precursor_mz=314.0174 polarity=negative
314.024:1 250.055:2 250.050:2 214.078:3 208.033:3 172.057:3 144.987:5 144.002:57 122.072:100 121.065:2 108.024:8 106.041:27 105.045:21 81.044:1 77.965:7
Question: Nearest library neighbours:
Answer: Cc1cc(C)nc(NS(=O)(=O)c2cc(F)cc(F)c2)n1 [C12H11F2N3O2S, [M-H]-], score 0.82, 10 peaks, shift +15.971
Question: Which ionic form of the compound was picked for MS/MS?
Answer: [M-H]-
Question: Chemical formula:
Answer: C12H11ClFN3O2S
Question: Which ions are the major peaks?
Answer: 122.072 C6H8N3-, 106.041 C5H4N3-, 105.045 C6H5N2-, 77.965 NO2S-
Question: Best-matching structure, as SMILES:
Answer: c1cc(Cl)c(S(=O)(=O)Nc2nc(C)cc(C)n2)cc1F
Question: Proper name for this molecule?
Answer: 2-chloro-N-(4,6-dimethylpyrimidin-2-yl)-5-fluorobenzene-1-sulfonamide
Question: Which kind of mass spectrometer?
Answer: Bruker timsTOF Pro 2
Question: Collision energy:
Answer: 40 eV
Question: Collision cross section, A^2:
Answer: 163.5
